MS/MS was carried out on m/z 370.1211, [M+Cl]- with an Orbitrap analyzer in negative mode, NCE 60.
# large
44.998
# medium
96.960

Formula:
C16H22ClN5O
